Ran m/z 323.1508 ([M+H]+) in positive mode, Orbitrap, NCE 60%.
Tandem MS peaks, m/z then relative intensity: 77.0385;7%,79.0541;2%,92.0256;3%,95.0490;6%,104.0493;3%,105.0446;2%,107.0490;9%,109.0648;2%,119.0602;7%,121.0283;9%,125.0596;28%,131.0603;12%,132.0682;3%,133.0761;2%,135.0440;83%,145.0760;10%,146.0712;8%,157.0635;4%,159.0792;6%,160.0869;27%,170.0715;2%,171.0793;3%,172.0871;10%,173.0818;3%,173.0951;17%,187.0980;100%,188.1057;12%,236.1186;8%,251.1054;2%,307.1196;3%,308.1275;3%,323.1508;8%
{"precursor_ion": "C18H19N4O2+", "diagnostic_ions": "135.0440 = methylenedioxybenzyl or methoxybenzoyl; 77.0385 = phenyl", "formula": "C18H18N4O2", "rdbe": "12", "smiles": "COc1cccc(C(=O)NCc2ccnc(-c3cnn(C)c3)c2)c1"}
